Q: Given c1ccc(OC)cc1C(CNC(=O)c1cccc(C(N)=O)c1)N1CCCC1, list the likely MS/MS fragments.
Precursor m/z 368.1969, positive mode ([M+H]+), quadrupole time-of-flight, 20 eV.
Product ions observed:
m/e	Intensity	annotation
72.081	0.07	C4H10N+
148.040	0.29	C8H6NO2+
280.097	0.03	C17H14NO3+
297.124	1.00	C17H17N2O3+
368.198	0.46	C21H26N3O3+
